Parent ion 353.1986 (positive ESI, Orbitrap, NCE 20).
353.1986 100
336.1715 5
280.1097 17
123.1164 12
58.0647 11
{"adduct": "[M+H]+", "formula": "C19H29ClN2O2", "fragments": "280.1097 C15H19ClNO2+, 123.1164 C9H15+, 58.0647 C3H8N+", "groups": "amide, secondary amine, benzene ring, piperidine, aryl chloride", "smiles": "CC1(C)CC(NC(=O)C(C)(C)Oc2ccc(Cl)cc2)CC(C)(C)N1"}
